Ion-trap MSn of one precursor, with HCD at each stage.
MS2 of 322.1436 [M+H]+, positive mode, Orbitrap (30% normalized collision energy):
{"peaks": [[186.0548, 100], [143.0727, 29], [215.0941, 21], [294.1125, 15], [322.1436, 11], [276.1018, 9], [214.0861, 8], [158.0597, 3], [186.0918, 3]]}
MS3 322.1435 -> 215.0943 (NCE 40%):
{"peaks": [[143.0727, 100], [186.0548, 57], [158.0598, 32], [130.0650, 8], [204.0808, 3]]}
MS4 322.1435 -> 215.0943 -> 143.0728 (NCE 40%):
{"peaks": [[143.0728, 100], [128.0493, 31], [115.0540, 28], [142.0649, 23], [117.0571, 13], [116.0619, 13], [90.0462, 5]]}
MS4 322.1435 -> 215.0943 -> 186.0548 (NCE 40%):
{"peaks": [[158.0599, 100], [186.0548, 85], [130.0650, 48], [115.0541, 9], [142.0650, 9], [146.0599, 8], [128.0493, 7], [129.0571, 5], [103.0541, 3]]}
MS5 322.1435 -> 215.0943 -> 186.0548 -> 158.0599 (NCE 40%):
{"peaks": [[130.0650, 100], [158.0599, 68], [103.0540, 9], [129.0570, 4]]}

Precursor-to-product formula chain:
C20H20NO3+ -(C7H7O)-> C13H13NO2+ -(C3H4O2)-> C10H9N+
C20H20NO3+ -(C7H7O)-> C13H13NO2+ -(C2H5)-> C11H8NO2+ -(CO)-> C10H8NO+
formula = C20H19NO3
smiles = CCOC(=O)c1cc2ccccc2nc1COc1ccccc1C
